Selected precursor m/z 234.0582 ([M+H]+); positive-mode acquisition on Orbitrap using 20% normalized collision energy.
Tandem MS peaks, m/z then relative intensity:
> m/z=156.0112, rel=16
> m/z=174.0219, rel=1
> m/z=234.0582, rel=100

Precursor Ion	C12H12NO2S+
Fragments	156.0112 C6H6NO2S+
Formula	C12H11NO2S
Smiles	Cc1nc(Cc2ccccc2)sc1C(=O)O
